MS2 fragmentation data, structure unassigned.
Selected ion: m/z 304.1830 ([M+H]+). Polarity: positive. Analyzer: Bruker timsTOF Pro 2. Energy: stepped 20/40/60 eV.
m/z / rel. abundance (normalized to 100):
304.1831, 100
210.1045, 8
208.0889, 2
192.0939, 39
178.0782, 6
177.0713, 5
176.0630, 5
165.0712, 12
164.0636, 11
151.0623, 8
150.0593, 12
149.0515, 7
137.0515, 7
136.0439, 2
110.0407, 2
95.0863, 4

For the [M+H]+ case the neutral comes to 304.1830 - 1.0073 = 303.1757 Da.
Mass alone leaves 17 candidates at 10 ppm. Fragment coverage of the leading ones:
C17H22FN3O +3.4 ppm, 94%
C7H20F3N9O +4.7 ppm, 50%
C12H25N5O2S +9.3 ppm, 53%
Chosen: C17H22FN3O. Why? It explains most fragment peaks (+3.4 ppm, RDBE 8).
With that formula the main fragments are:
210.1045 C10H13FN3O+, loss of C7H10
192.0939 C10H11FN3+, loss of C7H12O
164.0636 C8H7FN3+, loss of C9H16O
150.0593 C8H7FN2+, loss of C9H16NO
149.0515 C8H6FN2+, loss of C9H17NO
Answer: C17H22FN3O, c1cc(F)cc2c1nc(N1CCOCC3(CCCC3)C1)n2C
